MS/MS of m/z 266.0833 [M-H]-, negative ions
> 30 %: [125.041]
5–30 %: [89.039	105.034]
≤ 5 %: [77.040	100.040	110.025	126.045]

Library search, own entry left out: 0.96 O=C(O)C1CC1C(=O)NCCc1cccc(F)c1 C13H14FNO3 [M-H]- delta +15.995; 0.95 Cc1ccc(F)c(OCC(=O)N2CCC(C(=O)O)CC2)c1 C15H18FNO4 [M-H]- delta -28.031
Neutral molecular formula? C13H14FNO4
Exercise: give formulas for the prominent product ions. 125.041 C7H6FO-, 105.034 C7H5O-, 100.040 C4H6NO2-, 89.039 C7H5-
RDBE: 7
Does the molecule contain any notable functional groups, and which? carboxylic acid; amide; benzene ring; aryl fluoride
Molecular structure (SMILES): Cc1ccc(F)c(OCC(=O)NC2(C(=O)O)CC2)c1
MS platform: Bruker timsTOF Pro 2
CE: 60 eV
CCS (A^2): 160.4
